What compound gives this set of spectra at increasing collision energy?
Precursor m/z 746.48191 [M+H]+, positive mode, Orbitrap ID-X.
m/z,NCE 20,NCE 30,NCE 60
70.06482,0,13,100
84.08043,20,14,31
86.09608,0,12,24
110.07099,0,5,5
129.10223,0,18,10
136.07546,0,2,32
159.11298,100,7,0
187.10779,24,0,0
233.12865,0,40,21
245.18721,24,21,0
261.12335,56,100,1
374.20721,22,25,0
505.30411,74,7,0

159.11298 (C7H15N2O2+) is most intense at low collision energy but is overtaken by 70.06482 (C4H8N+) at high collision energy.
Question: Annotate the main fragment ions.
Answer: 374.20721 C20H28N3O4+, 261.12335 C14H17N2O3+, 233.12865 C13H17N2O2+, 187.10779 C8H15N2O3+, 159.11298 C7H15N2O2+, 136.07546 C8H10NO+, 129.10223 C6H13N2O+, 86.09608 C5H12N+
Question: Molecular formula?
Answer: C38H63N7O8
Question: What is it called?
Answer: Neuromedin N
Question: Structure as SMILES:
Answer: CCC(C)C(NC(=O)C(Cc1ccc(O)cc1)NC(=O)C1CCCN1C(=O)C(NC(=O)C(N)CCCCN)C(C)CC)C(=O)NC(CC(C)C)C(=O)O
